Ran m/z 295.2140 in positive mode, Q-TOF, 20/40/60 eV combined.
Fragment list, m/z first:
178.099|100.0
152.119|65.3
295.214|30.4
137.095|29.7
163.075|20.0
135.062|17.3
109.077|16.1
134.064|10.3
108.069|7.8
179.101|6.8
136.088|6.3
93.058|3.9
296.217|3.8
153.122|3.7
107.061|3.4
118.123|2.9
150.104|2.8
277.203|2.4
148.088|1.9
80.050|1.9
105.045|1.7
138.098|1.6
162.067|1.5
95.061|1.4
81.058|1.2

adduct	[M+H]+
formula	C15H26N4O2
smiles	Cc1ccc(NC(=O)NC(CO)C(C)(C)C)c(N(C)C)n1
name	1-[2-(dimethylamino)-6-methylpyridin-3-yl]-3-[(2S)-1-hydroxy-3,3-dimethylbutan-2-yl]urea
